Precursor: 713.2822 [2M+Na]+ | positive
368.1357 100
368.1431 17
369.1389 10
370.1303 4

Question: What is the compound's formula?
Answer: C21H19N3O2
Question: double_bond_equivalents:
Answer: 14
Question: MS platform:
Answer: Bruker timsTOF Pro 2
Question: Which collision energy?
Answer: 20 eV
Question: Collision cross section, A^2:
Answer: 270.6
